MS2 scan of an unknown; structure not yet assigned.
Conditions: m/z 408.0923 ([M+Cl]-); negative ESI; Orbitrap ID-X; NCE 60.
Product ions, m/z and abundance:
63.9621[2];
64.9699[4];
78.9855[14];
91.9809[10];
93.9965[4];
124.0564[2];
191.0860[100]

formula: C16H24ClN3O3S
smiles: CS(=O)(=O)NCC1CCCCN1C(=O)NCCc1ccc(Cl)cc1
